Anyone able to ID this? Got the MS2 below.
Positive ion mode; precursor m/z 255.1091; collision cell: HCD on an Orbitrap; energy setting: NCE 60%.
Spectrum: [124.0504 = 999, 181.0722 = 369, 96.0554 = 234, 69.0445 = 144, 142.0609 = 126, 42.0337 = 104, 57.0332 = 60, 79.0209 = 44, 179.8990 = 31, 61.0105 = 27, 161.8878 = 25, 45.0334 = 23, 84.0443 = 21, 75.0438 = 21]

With [M+H]+ as the ion type, we get M = 255.1091 - 1.0073 = 254.1018.
Searched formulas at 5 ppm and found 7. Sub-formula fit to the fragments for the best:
C10H14N4O4 +1.3 ppm, 94%
C8H16F2N4OS +2.1 ppm, 29%
C10H22O3S2 +3.1 ppm, 24%
C7H15FN4O5 -3.2 ppm, 17%
C11H10N8 -4.0 ppm, 22%
Only C10H14N4O4 explains m/z 75.0438, assigning it to C3H7O2+; C8H16F2N4OS does not.
With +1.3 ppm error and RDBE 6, C10H14N4O4 fits the fragments better than the alternatives.
Fragment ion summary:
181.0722 C7H9N4O2+, loss of C3H6O2
57.0332 C3H5O+, loss of C7H10N4O3
Possible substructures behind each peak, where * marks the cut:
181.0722 *n1cnc2c1c(=O)n(C)c(=O)n2C
Output: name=dyphylline; formula=C10H14N4O4; smiles=C(O)(CO)Cn1cnc2c1c(=O)n(C)c(=O)n2C
NP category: Alkaloids / Pseudoalkaloids / Purine alkaloids
Characteristic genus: Haplophyllum
